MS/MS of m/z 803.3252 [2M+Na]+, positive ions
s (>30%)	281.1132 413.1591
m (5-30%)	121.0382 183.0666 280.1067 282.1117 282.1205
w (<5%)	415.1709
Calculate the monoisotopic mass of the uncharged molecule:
390.1692
Which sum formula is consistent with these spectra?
C22H22N4O3
From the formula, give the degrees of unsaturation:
14
Predicted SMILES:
N#Cc1cccc(OCCCN2CCNC(=O)C2Cc2nc3ccccc3o2)c1
MS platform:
Bruker timsTOF Pro 2
Collision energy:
60 eV
CCS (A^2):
268.1
